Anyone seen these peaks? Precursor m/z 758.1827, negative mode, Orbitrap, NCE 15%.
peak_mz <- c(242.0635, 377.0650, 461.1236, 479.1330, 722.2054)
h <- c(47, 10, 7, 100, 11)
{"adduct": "[M+Cl]-", "neutral_mass": "723.2139", "formula": "C34H36F3NO13", "fragments": "722.2054 C34H35F3NO13-", "class": "Anthracyclines", "name": "Valrubicin", "smiles": "CCCCC(=O)OCC(=O)C1(O)Cc2c(O)c3c(c(O)c2C(OC2CC(NC(=O)C(F)(F)F)C(O)C(C)O2)C1)C(=O)c1c(OC)cccc1C3=O"}
